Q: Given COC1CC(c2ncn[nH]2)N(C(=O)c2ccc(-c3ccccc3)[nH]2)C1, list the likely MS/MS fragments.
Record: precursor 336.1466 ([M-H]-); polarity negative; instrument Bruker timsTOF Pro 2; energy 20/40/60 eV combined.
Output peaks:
108.0563:12[C5H6N3-] 135.0677:21[C6H7N4-] 142.0663:6[C10H8N-] 167.0937:57[C7H11N4O-] 185.0715:17[C11H9N2O-] 304.1204:4[C17H14N5O-] 336.1467:100[C18H18N5O2-]
Ion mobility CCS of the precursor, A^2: 180.9
